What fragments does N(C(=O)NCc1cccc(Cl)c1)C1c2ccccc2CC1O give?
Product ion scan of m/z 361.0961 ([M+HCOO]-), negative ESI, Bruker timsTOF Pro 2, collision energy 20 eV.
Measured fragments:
130.066 20 C9H8N-
138.011 10 C7H5ClN-
148.077 12 C9H10NO-
166.007 81 C8H5ClNO-
174.055 3 C10H8NO2-
287.096 7 C16H16ClN2O-
297.080 100 C17H14ClN2O-
315.091 77 C17H16ClN2O2-
Collision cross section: 187.8
